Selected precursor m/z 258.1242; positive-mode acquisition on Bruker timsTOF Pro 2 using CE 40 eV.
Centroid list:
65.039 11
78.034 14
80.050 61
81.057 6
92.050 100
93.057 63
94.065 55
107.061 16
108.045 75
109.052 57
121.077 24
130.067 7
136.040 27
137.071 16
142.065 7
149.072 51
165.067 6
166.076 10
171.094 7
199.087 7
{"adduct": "[M+H]+", "formula": "C14H15N3O2", "smiles": "c1ncccc1CN(C)C(=O)c1ccn(C)c(=O)c1", "name": "N,1-dimethyl-2-oxo-N-[(pyridin-3-yl)methyl]-1,2-dihydropyridine-4-carboxamide"}
